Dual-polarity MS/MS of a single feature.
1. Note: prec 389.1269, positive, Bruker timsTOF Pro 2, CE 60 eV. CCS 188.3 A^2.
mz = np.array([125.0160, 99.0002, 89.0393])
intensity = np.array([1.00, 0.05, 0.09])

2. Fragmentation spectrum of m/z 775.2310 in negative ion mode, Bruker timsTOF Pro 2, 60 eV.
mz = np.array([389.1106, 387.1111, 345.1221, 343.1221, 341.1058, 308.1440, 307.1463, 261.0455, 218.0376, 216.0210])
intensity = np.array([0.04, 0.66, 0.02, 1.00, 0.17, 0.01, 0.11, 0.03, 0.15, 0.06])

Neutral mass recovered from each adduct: 388.1196 from 389.1269 as [M+H]+, 388.1191 from 775.2310 as [2M-H]-.
1. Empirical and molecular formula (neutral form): C20H21ClN2O4
2. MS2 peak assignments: from the [2M-H]- precursor, 387.1111 C20H20ClN2O4-; 343.1221 C19H20ClN2O2-; 341.1058 C19H18ClN2O2-; 218.0376 C12H9ClNO-
3. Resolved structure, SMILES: CC1CCC(C(=O)O)CN1C(=O)c1ccc(=O)n(Cc2ccccc2Cl)c1
